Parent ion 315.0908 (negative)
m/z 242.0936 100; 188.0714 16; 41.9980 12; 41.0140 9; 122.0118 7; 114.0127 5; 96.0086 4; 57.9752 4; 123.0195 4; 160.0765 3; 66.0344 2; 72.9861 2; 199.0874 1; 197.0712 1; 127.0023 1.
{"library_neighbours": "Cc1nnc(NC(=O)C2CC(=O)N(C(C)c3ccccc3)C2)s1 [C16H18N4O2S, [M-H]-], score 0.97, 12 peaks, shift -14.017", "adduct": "[M-H]-", "formula": "C15H16N4O2S", "precursor_ion": "C15H15N4O2S-", "fragments": "188.0714 C11H10NO2-, 123.0195 C5H3N2O2-, 114.0127 C3H4N3S-, 96.0086 C4H2NO2-, 41.9980 CNO-", "smiles": "Cc1nnc(NC(=O)C2CC(=O)N(Cc3ccccc3)C2)s1", "name": "1-benzyl-N-(5-methyl-1,3,4-thiadiazol-2-yl)-5-oxo-3-pyrrolidinecarboxamide", "instrument": "Orbitrap ID-X", "collision_energy": "60% (normalized)"}
